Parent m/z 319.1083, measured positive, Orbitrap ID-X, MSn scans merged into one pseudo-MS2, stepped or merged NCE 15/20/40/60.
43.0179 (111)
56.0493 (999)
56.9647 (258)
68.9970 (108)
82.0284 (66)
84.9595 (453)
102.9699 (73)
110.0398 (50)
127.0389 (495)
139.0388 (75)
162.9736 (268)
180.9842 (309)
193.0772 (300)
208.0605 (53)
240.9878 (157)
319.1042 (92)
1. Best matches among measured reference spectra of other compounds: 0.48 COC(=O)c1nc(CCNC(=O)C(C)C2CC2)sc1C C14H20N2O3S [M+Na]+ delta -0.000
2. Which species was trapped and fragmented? [M+H]+
3. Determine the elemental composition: C16H15FN2O4
4. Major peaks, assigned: 193.0772 C10H10FN2O+; 127.0389 C6H7O3+; 56.0493 C3H6N+
5. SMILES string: Cc1cc(OC2CN(C(=O)Nc3ccccc3F)C2)cc(=O)o1
